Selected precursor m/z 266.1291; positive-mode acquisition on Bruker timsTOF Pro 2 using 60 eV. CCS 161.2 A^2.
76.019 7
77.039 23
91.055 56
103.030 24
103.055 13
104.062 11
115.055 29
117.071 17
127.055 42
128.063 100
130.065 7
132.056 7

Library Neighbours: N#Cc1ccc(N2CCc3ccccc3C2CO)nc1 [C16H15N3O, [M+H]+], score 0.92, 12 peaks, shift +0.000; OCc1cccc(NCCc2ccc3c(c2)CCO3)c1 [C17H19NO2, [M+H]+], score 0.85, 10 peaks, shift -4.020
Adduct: [M+H]+
Formula: C16H15N3O
Fragments: 128.063 C10H8+; 127.055 C10H7+; 117.071 C9H9+; 115.055 C9H7+; 103.055 C8H7+; 103.030 C6H3N2+; 91.055 C7H7+; 77.039 C6H5+
Diagnostic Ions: 91.055 = benzyl/tropylium, 77.039 = phenyl
Groups: alcohol, nitrile, benzene ring, pyridine
Smiles: N#Cc1cccc(N2CCc3ccccc3C2CO)n1
Name: 6-[1-(hydroxymethyl)-1,2,3,4-tetrahydroisoquinolin-2-yl]pyridine-2-carbonitrile
